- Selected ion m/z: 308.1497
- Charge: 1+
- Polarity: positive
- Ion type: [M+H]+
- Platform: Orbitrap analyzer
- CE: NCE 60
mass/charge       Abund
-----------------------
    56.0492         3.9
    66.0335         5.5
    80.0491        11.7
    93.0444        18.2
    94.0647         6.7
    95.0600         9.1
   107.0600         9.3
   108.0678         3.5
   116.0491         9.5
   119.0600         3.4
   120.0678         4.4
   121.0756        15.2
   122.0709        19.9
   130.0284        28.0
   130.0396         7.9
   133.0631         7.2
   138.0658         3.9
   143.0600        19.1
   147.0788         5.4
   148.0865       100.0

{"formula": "C17H17N5O", "groups": "amide; aniline nitrogen; nitrile; benzene ring", "smiles": "Cc1ccc(N2CC(N(C)C(=O)c3ccc(C#N)cc3)C2)nn1", "name": "4-cyano-N-methyl-N-[1-(6-methylpyridazin-3-yl)azetidin-3-yl]benzamide"}
